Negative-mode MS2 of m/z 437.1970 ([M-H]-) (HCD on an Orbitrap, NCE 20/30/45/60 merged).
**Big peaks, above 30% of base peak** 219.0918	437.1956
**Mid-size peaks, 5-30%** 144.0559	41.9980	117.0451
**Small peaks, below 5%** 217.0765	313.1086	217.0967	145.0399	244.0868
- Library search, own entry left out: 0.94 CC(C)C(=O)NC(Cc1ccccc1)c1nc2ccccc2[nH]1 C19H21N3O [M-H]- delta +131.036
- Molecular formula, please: C27H26N4O2
- In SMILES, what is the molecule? COCCn1cc(C(=O)NC(Cc2ccccc2)c2nc3ccccc3[nH]2)c2ccccc21
